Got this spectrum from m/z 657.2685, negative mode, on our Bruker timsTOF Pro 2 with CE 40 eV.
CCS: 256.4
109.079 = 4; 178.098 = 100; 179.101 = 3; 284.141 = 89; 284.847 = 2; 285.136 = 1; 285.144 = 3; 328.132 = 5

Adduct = [2M-H]-
Formula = C17H19N3O4
Fragments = 284.141 C16H18N3O2-; 178.098 C9H12N3O-; 109.079 C6H9N2-
Smiles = O=C(O)C1c2ccccc2OCCN1C(=O)c1cc(CC)nn1C
Name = 4-(3-ethyl-1-methyl-1H-pyrazole-5-carbonyl)-2,3,4,5-tetrahydro-1,4-benzoxazepine-5-carboxylic acid
